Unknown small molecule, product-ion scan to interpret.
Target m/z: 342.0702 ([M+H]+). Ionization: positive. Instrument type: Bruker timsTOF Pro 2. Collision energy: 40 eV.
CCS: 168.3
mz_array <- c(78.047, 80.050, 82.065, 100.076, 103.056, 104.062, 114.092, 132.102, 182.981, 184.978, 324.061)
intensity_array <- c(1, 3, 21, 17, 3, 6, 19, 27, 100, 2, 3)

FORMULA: C15H20BrNO3
GROUPS: amide; alcohol; methoxy; benzene ring; pyrrolidine; aryl bromide
SMILES: COC1CC(CO)N(C(=O)Cc2cccc(Br)c2C)C1
